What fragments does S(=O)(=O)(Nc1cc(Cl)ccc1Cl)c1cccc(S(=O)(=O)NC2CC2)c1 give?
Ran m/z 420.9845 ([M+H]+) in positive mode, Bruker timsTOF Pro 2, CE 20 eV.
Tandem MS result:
(131.074 m/z, 91); (133.082 m/z, 57)
(139.005 m/z, 73); (158.965 m/z, 63)
(160.980 m/z, 703); (201.011 m/z, 999)
(202.006 m/z, 72); (236.006 m/z, 87)
(299.966 m/z, 975); (327.973 m/z, 159)
(328.968 m/z, 57); (357.019 m/z, 86)
(363.927 m/z, 81); (420.985 m/z, 947)
